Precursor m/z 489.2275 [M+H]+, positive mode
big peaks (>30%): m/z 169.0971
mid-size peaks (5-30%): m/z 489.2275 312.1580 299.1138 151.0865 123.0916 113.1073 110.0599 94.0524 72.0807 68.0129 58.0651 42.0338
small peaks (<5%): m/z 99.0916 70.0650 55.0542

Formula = C23H32N6O4S
Precursor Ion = C23H33N6O4S+
Fragments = 113.1073 C6H13N2+, 99.0916 C5H11N2+, 72.0807 C4H10N+, 58.0651 C3H8N+, 42.0338 C2H4N+
Rdbe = 11
Class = Benzenoids > Benzene and substituted derivatives > Benzenesulfonamides
Groups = tertiary amine, sulfonamide, benzene ring, piperazine, imidazole
Name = 2-[2-ethoxy-5-(4-ethylpiperazin-1-yl)sulfonylphenyl]-5-methyl-7-propyl-1H-imidazo[5,1-f][1,2,4]triazin-4-one
Smiles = CCCc1nc(C)c2c(=O)nc(-c3cc(S(=O)(=O)N4CCN(CC)CC4)ccc3OCC)[nH]n12
Instrument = Orbitrap ID-X, MSn scans merged into one pseudo-MS2
Collision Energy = stepped or merged NCE 20/40/45/60
